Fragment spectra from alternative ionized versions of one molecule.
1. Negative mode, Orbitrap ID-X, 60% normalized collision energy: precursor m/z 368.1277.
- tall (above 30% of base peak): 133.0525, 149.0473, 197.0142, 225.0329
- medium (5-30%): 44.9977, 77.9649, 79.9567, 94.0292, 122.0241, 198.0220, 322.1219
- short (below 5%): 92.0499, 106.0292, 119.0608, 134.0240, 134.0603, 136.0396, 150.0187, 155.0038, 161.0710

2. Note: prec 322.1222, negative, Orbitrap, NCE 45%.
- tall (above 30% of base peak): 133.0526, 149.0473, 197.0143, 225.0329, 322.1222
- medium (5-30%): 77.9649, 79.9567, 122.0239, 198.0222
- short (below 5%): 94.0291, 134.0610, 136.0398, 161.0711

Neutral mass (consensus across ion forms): 323.1295 from 368.1277 as [M+HCOO]-, 323.1295 from 322.1222 as [M-H]-
{"formula": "C15H21N3O3S", "fragments": "from the [M+HCOO]- precursor, 322.1219 C15H20N3O3S-; 225.0329 C9H9N2O3S-; 197.0142 C8H7NO3S-; 133.0525 C8H7NO-; 77.9649 NO2S-", "smiles": "CC(=O)Nc1ccc(S(=O)(=O)N2CC(N3CCCC3)C2)cc1"}
